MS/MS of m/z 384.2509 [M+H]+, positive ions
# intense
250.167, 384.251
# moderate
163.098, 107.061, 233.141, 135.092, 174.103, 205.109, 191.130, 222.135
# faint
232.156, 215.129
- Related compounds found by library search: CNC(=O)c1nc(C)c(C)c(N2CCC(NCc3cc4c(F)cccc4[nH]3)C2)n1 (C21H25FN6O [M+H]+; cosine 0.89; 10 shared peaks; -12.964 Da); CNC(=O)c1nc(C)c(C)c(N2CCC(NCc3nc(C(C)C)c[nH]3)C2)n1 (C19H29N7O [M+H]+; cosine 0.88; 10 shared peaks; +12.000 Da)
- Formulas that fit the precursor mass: C20H29N7O (+0.7 ppm), C19H33N3O5 (+4.2 ppm), C24H33NO3 (-6.3 ppm), C12H30FN9O4 (+8.2 ppm); 36 CHNOPSFCl formulas within 10 ppm
- Determine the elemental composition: C20H29N7O
- Annotate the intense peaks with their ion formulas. 250.167 C12H20N5O+; 163.098 C8H11N4+; 107.061 C6H7N2+
- Structure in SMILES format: CNC(=O)c1nc(C)c(C)c(N2CCC(NCc3cc(C4CCC4)[nH]n3)C2)n1
- Instrument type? Bruker timsTOF Pro 2
- Collision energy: stepped 20/40/60 eV
- Collision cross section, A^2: 200.9
